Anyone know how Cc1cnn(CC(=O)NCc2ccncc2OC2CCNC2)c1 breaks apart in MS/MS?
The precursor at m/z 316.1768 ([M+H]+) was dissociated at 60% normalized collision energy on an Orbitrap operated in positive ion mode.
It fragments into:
(68.0492;22) C4H6N+, (70.0648;100) C4H8N+, (80.0492;18) C5H6N+, (95.0601;86) C5H7N2+, (108.0441;62) C6H6NO+, (122.0710;10) C6H8N3+, (123.0550;92) C6H7N2O+, (140.0816;12) C6H10N3O+
